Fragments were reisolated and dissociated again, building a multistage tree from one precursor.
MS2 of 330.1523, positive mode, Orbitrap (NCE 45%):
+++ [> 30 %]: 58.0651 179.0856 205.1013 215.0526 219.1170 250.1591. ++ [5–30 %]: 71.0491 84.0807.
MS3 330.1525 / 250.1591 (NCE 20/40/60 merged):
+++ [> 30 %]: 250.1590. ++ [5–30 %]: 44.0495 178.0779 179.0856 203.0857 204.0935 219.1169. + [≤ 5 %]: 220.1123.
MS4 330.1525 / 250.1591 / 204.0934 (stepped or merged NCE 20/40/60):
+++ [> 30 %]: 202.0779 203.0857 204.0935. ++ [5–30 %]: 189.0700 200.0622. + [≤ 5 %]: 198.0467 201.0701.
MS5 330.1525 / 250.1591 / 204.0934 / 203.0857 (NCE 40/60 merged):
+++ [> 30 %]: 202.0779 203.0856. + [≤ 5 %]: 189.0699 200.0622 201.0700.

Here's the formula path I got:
C19H24NO2S+, minus CH4O2S gives C18H20N+, minus C2H8N gives C16H12+, minus H gives C16H11+
- Ionization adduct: [M+H]+
- State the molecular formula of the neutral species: C19H23NO2S
- What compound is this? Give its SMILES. CN(C)CCCC1c2ccccc2-c2ccccc2CS1(=O)=O
